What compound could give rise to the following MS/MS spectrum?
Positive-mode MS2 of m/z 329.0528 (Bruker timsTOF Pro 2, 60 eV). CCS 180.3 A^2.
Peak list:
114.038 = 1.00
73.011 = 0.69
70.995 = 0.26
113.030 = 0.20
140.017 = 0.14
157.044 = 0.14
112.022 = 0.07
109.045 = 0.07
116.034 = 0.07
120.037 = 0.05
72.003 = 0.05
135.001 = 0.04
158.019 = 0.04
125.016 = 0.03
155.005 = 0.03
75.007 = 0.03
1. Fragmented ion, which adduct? [M+H]+
2. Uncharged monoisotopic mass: 328.0449
3. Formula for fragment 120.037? C8H5F+
4. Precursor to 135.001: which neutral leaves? C8H12ClFO2
5. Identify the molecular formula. C14H14ClFN2O2S
6. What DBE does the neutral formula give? 8
7. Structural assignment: Cc1nc(C)c(C(=O)NC(CO)c2ccc(Cl)c(F)c2)s1
